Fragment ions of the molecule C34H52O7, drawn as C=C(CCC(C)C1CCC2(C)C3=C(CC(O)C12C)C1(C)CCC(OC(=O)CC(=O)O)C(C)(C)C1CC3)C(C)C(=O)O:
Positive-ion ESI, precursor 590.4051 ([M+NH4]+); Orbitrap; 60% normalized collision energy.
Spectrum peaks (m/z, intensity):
mz,intensity
81.0696,624
93.0696,725
95.0854,799
107.0853,999
119.0854,946
121.1011,826
133.1012,684
145.1011,610
